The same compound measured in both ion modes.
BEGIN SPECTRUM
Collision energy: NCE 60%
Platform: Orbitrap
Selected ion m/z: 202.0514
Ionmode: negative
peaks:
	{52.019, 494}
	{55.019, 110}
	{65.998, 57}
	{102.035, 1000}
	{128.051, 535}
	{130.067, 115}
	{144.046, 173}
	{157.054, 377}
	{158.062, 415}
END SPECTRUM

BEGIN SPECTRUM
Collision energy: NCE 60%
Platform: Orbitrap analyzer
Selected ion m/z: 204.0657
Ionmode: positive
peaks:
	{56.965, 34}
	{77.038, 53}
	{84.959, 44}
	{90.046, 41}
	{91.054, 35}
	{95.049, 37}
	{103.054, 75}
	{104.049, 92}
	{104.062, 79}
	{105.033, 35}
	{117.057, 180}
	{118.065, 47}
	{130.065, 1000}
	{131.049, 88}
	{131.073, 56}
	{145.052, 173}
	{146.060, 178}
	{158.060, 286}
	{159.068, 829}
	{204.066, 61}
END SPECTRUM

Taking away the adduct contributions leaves 203.0587 from 202.0514 as [M-H]-, 203.0584 from 204.0657 as [M+H]+.
Proposed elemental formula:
C11H9NO3
Peak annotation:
from the [M-H]- precursor, 158.062 C10H8NO-; 157.054 C10H7NO-; 144.046 C9H6NO-; 130.067 C9H8N-; 128.051 C9H6N-
Assign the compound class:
Organoheterocyclic compounds / Quinolines and derivatives
Annotation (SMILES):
O=C(O)Cn1ccc(=O)c2ccccc21
